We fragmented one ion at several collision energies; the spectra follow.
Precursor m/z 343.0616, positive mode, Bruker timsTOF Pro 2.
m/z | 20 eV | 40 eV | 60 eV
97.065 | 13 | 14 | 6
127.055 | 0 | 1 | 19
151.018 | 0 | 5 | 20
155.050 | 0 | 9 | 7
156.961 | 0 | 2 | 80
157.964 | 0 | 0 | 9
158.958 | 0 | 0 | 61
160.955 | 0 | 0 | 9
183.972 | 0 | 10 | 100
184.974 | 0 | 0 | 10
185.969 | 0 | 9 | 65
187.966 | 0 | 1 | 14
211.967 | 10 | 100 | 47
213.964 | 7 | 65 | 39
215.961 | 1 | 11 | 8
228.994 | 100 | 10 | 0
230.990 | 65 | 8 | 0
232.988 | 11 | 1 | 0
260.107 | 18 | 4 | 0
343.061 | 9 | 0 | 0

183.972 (C8H4Cl2N+) becomes the base peak at high energy, while 228.994 (C9H7Cl2N2O+) holds that role at low energy.
ADDUCT	[M+H]+
FRAGMENTS	228.994 C9H7Cl2N2O+; 211.967 C9H4Cl2NO+; 183.972 C8H4Cl2N+; 97.065 C6H9O+
FORMULA	C15H16Cl2N2O3
SMILES	O=C(NC1(CO)CCOCC1)c1[nH]c2ccc(Cl)cc2c1Cl
